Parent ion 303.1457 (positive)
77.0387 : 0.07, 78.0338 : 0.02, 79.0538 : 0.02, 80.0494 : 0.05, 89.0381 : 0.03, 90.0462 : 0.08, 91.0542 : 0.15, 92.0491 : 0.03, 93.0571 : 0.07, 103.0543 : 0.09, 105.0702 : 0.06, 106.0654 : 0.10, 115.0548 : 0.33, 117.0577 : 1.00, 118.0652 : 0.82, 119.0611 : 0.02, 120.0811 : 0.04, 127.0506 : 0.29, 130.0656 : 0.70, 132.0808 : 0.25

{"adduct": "[M+H]+", "neutral_mass": "302.1379", "candidate_formulas": "C9H24Cl2N6O (-1.5 ppm), C15H18N4O3 (+1.8 ppm), C11H23FO8 (+2.4 ppm), C14H22O7 (+6.2 ppm), C15H21ClF2N2 (+7.6 ppm); 33 CHNOPSFCl formulas within 10 ppm", "formula": "C15H18N4O3", "smiles": "CN1C(=O)CN(CC(=O)N2CCCC2c2cccnc2)C1=O", "instrument": "Bruker timsTOF Pro 2", "collision_energy": "60 eV", "ccs": "168.4"}
